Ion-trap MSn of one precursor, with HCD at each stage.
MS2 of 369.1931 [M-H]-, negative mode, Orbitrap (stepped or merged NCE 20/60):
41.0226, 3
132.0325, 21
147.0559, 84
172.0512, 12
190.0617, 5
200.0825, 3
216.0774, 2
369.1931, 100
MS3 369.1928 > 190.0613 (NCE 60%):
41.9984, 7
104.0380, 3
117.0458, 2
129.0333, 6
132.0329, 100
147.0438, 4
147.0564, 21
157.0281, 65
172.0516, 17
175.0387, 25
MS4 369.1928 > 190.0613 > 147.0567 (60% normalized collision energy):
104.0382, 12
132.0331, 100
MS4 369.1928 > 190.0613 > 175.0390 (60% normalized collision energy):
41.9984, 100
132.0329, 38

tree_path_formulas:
C20H25N4O3- -(C11H17NO)-> C9H8N3O2- -(CHNO)-> C8H7N2O-
C20H25N4O3- -(C11H17NO)-> C9H8N3O2- -(CH3)-> C8H5N3O2-
Which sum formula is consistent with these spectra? C20H26N4O3
Elucidated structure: Cn1c(=O)[nH]c2ccc(C(=O)NC3CCN(C(=O)C4CCCCC4)C3)cc21
